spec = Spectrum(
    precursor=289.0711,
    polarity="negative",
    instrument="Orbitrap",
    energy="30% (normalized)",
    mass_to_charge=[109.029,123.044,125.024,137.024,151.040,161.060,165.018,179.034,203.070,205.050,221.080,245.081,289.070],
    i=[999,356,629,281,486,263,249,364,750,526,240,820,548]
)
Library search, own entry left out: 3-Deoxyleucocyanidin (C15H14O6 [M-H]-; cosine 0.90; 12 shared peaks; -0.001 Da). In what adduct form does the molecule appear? [M-H]-. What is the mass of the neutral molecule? 290.0790. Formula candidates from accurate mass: C11H18F4S2 (-0.8 ppm), C15H14O6 (-2.3 ppm), C6H13F3N6O2S (+3.8 ppm); 23 CHNOPSFCl formulas within 5 ppm. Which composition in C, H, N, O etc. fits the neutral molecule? C15H14O6. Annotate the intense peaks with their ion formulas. 245.081 C14H13O4-, 203.070 C12H11O3-, 179.034 C9H7O4-, 151.040 C8H7O3-, 137.024 C7H5O3-, 125.024 C6H5O3-, 123.044 C7H7O2-, 109.029 C6H5O2-. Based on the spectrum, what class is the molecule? Flavans. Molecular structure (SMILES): Oc1cc(O)c2c(c1)OC(c1ccc(O)c(O)c1)C(O)C2. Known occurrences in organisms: Camellia sinensis, Vitis vinifera and 508 more.
